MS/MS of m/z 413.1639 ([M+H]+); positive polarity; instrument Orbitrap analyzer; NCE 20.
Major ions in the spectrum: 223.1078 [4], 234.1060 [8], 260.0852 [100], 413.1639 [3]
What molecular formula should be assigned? C21H24N4O3S. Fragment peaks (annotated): 260.0852 C13H14N3OS+; 234.1060 C12H16N3S+; 223.1078 C11H15N2O3+. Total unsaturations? 12. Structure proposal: COc1cccc(NC(=O)NCCn2nc(-c3ccsc3)cc2C2CC2)c1OC.
